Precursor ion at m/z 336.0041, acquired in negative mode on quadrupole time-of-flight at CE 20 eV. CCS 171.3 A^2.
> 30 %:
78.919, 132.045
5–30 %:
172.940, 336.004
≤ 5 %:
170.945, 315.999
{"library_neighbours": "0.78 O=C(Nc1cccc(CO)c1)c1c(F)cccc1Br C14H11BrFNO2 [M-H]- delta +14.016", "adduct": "[M-H]-", "neutral_mass": "337.0114", "formula": "C15H13BrFNO2", "fragments": "172.940 C6H3BrF-; 132.045 C8H6NO-; 78.919 Br-", "smiles": "O=C(Nc1ccc(CCO)cc1)c1c(F)cccc1Br", "name": "2-bromo-6-fluoro-N-[4-(2-hydroxyethyl)phenyl]benzamide"}
